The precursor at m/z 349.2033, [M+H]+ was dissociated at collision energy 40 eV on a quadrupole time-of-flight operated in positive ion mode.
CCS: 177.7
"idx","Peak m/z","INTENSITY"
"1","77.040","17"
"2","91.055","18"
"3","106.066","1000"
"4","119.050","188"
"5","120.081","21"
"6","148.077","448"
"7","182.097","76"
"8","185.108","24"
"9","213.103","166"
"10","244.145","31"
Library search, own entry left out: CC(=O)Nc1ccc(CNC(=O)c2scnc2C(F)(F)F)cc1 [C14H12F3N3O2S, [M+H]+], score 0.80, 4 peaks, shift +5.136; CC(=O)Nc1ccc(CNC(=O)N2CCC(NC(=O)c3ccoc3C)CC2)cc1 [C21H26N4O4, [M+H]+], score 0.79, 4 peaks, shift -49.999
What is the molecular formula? C21H24N4O
Product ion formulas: 148.077 C9H10NO+, 119.050 C8H7O+, 106.066 C7H8N+
Proposed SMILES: c1cc(CCN(C)C(=O)c2cccc(Cn3nc(C)cc3C)c2)ccn1
